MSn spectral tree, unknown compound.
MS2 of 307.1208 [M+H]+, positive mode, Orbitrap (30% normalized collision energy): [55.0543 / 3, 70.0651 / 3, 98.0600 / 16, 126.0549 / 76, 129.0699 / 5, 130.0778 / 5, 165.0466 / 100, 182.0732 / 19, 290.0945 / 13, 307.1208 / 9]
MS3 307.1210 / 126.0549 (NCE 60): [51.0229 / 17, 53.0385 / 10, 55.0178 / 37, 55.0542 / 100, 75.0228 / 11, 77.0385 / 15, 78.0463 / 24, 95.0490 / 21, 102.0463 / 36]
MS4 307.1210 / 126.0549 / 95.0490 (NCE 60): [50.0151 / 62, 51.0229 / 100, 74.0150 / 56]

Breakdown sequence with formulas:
C16H20ClN2O2+, minus C10H12ClN gives C6H8NO2+, minus HNO gives C6H7O+
{"formula": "C16H19ClN2O2", "smiles": "c1(C2CCCN2C(=O)C2CCNC(=O)C2)ccc(Cl)cc1"}
